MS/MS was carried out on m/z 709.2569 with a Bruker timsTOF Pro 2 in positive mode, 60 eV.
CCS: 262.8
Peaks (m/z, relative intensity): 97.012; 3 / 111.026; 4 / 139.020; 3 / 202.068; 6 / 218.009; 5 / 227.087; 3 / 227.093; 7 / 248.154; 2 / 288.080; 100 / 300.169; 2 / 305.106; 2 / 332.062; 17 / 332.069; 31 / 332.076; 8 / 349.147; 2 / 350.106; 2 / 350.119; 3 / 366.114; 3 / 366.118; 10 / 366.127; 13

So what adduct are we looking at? [2M+Na]+. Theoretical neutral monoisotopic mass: 343.1332. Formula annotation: C18H18FN3O3. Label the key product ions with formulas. 332.069 C18H12FNNaO3+. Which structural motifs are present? amide, benzene ring, aryl fluoride. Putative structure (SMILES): Cc1ccc(-c2ccc(C(=O)NC(C(N)=O)C(N)=O)c(F)c2)cc1C.
